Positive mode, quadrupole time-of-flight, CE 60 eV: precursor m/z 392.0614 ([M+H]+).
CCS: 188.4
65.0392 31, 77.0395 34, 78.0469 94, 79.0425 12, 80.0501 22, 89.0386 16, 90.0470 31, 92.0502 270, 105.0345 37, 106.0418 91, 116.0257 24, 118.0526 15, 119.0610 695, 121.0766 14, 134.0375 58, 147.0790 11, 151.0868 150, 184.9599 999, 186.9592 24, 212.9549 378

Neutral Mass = 391.0532
Formula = C17H18BrN3O3
Fragments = 212.9549 C8H6BrO2+; 184.9599 C7H6BrO+; 119.0610 C7H7N2+
Diagnostic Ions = 105.0345 = benzoyl; 77.0395 = phenyl
Smiles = COCc1ncc2c(n1)CCN(Cc1ccc(C(=O)O)cc1Br)C2
